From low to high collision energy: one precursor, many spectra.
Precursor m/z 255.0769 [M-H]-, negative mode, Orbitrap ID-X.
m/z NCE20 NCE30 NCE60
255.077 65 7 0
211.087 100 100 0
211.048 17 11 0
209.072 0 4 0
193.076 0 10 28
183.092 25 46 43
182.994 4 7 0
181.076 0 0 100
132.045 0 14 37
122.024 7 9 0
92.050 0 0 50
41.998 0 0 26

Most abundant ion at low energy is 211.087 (C13H11N2O-); at high energy it is 181.076 (C12H9N2-).
1. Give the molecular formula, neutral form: C14H12N2O3
2. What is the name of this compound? 3-methyl-2-(pyridine-4-amido)benzoic acid
3. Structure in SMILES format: C(=O)(O)c1cccc(C)c1NC(=O)c1ccncc1
